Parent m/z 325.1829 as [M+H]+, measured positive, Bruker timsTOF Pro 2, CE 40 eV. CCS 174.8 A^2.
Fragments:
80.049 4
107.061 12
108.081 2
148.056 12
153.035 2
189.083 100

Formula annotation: C19H21FN4
Tentative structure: CCC(NCc1cn(-c2cccc(F)c2)nc1C)c1ccncc1
Compound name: {[1-(3-fluorophenyl)-3-methyl-1H-pyrazol-4-yl]methyl}[1-(pyridin-4-yl)propyl]amine
